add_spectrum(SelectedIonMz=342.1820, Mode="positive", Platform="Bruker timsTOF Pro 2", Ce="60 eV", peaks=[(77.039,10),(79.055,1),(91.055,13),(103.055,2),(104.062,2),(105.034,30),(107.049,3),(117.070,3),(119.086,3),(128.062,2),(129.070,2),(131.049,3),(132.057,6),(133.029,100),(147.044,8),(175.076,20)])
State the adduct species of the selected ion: [M+H]+. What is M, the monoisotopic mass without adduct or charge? 341.1739. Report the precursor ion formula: C19H24N3O3+. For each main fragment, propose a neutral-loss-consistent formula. 175.076 C11H11O2+, 133.029 C8H5O2+, 105.034 C7H5O+. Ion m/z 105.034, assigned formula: C7H5O+. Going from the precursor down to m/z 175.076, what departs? C8H13N3O. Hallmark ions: 105.034 = benzoyl, 91.055 = benzyl/tropylium, 77.039 = phenyl. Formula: C19H23N3O3. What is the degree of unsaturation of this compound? 10. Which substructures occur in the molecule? amide; benzene ring; pyrrolidine. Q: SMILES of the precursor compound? CCc1nc(C2CCCN2C(=O)c2cccc3c2OC(C)C3C)no1. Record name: 3-[1-(2,3-dimethyl-2,3-dihydro-1-benzofuran-7-carbonyl)pyrrolidin-2-yl]-5-ethyl-1,2,4-oxadiazole.
